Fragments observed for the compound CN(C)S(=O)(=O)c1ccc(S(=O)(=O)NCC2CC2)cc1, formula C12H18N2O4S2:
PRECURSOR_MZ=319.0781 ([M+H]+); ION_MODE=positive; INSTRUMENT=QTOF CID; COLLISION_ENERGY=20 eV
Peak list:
strong (>30%): 274.0211 319.0780
medium (5-30%): 210.0588 238.0652
weak (<5%): 128.0610 129.0706 131.0740 156.0128 184.0166
CCS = 177.2
